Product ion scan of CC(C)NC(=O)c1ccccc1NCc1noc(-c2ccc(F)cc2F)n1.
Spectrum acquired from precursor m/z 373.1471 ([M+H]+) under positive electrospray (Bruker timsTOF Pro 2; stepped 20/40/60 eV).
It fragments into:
77.0391 17 C6H5+
104.0498 8 C7H6N+
105.0339 11 C7H5O+
113.0201 12 C6H3F2+
131.0607 5 C8H7N2+
132.0448 91 C8H6NO+
141.0153 100
191.1182 47 C11H15N2O+
314.0738 42 C16H10F2N3O2+
CCS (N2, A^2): 188.8
